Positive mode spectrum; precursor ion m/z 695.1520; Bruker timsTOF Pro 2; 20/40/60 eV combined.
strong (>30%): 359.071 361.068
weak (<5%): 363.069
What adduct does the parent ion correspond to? [2M+Na]+. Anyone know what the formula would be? C15H17ClN4OS.
